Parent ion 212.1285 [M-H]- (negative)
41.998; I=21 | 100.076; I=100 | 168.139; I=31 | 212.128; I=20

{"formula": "C11H19NO3", "fragments": "168.139 C10H18NO-, 100.076 C5H10NO-, 41.998 CNO-", "smiles": "CC(C)(C)C(=O)N1CCC(C(=O)O)CC1", "name": "1-(2,2-dimethylpropanoyl)piperidine-4-carboxylic acid", "instrument": "Orbitrap ID-X", "collision_energy": "NCE 45"}
